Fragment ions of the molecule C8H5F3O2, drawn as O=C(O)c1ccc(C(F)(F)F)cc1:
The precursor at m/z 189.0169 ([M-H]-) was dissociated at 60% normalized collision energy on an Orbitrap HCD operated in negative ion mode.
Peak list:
145.0264 100
105.0141 14
125.0202 8
189.0160 5
85.0078 5
75.0235 2
